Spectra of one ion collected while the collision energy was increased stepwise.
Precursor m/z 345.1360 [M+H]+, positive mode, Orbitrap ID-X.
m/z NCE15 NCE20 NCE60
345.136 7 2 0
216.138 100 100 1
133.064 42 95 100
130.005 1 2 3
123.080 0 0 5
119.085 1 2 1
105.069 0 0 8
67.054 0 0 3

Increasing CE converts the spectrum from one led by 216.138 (C14H18NO+) to one led by 133.064 (C9H9O+).
- What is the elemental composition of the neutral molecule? C19H21ClN2O2
- Molecular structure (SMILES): Cc1ccc(C(=O)N2CCC(Oc3ncccc3Cl)CC2)cc1C
